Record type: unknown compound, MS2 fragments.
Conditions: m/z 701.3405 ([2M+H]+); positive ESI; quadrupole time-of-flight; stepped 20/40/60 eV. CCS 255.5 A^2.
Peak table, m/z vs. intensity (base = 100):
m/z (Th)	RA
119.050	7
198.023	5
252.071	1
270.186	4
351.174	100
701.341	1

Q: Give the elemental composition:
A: C18H26N2O3S
Q: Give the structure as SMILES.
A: NS(=O)(=O)Cc1cccc(C(=O)N2CCCC2C2CCCCC2)c1
